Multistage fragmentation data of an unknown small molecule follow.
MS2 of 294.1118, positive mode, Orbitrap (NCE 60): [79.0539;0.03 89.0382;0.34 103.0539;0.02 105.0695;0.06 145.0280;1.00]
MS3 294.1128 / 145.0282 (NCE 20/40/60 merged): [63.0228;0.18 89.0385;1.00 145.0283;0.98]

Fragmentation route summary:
C18H16NO3+, minus C9H11NO gives C9H5O2+
What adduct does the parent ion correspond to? [M+H-H2O]+. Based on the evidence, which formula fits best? C18H17NO4. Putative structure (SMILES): O=C(NCC(O)(c1ccco1)C1CC1)c1cc2ccccc2o1.
